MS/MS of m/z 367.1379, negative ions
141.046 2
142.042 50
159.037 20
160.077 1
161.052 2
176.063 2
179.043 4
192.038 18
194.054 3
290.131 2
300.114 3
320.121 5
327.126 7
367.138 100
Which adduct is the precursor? [M-H]-. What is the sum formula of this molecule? C20H18F2N4O. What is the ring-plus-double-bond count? 13. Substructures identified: lactam, benzene ring, pyrimidine. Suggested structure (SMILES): O=C1CCCN1c1cccc(CNc2nc(C(F)F)nc3ccccc23)c1. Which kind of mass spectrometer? Bruker timsTOF Pro 2. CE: 40 eV. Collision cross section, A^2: 188.8.
